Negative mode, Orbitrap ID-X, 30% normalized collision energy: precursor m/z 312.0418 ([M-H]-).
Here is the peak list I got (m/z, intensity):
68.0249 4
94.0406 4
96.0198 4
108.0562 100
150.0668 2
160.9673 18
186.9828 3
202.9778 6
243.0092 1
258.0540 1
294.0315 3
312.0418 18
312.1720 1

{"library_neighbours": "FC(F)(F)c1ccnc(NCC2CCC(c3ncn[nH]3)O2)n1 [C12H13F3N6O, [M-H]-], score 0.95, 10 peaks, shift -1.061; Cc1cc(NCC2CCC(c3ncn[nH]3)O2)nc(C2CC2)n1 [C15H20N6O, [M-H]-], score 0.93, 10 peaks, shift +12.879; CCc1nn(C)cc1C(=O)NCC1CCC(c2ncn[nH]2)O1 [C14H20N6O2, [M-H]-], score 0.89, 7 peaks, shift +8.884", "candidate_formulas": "C16H9F2N3S (+1.8 ppm), C13H10F3N3OS (-1.9 ppm), C12H13Cl2N5O (-2.0 ppm), C15H11ClF3NO (+3.0 ppm), C10H11N5O5S (+3.2 ppm); 33 CHNOPSFCl formulas within 5 ppm", "formula": "C12H13Cl2N5O", "rdbe": "8", "groups": "pyridine, aryl chloride", "smiles": "Clc1cnc(NCC2CCC(c3ncn[nH]3)O2)c(Cl)c1", "name": "3,5-dichloro-N-{[(2R,5S)-5-(1H-1,2,4-triazol-5-yl)oxolan-2-yl]methyl}pyridin-2-amine"}
